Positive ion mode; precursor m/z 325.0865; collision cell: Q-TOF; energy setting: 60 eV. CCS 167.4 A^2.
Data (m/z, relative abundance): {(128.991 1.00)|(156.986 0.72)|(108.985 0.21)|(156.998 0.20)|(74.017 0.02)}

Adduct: [M+H]+
Neutral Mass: 324.0789
Precursor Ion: C14H15ClFN4O2+
Fragments: 156.986 C7H3ClFO+, 128.991 C6H3ClF+, 108.985 C6H2Cl+
Formula: C14H14ClFN4O2
Rdbe: 9
Groups: amide, benzene ring, piperidine, aryl fluoride, aryl chloride
Smiles: O=C(c1ccc(F)cc1Cl)N1CCC(n2cn[nH]c2=O)CC1
